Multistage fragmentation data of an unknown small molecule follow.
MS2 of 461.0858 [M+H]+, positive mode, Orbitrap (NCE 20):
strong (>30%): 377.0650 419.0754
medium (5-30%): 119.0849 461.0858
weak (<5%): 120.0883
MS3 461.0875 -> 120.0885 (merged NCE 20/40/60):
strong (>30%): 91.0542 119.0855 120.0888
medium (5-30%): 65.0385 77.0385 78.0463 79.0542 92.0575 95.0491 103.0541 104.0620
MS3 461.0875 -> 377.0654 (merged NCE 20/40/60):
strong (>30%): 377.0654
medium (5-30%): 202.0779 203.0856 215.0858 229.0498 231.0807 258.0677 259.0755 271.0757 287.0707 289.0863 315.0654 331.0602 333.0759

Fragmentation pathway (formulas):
C25H17O9+ -(C4H4O2)-> C21H13O7+
FORMULA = C25H16O9
CLASS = 1-benzopyrans
NAME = 5-Carboxyfluorescein diacetate
SMILES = c1(C(=O)O)ccc2c(c1)C(=O)OC21c2ccc(OC(C)=O)cc2Oc2cc(OC(C)=O)ccc21
